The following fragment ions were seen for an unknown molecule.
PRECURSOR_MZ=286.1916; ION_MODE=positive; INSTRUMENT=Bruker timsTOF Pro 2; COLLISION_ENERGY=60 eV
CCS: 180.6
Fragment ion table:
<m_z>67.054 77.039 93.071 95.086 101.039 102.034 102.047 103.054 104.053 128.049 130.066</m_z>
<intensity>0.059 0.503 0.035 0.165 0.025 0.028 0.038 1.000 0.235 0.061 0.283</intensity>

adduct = [M+H]+
formula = C17H23N3O
smiles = CC(NCC1CCC(C(N)=O)CC1)c1cccc(C#N)c1
